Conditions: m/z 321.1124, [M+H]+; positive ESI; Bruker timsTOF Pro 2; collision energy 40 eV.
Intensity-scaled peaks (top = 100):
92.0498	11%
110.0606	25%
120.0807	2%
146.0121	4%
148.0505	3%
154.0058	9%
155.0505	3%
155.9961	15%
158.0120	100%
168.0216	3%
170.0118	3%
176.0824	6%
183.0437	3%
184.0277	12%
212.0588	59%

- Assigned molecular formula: C15H17ClN4O2
- Major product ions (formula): 212.0588 C9H11ClN3O+; 158.0120 C5H5ClN3O+; 110.0606 C6H8NO+
- What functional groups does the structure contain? pyridine; piperidine; aryl chloride
- Tentative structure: Cc1cccc(OC2CCN(c3cn[nH]c(=O)c3Cl)CC2)n1
